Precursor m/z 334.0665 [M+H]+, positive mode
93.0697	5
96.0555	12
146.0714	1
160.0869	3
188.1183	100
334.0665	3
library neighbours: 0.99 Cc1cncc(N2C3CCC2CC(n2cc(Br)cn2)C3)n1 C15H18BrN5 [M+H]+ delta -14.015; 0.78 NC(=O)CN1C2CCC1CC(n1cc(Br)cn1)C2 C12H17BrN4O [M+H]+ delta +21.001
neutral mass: 333.0589
formula: C14H16BrN5
fragments: 188.1183 C11H14N3+; 160.0869 C9H10N3+; 96.0555 C4H6N3+; 93.0697 C7H9+
smiles: n1cc(Br)cn1C1CC2CCC(C1)N2c1ncccn1
instrument: Orbitrap ID-X
collision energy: NCE 30%
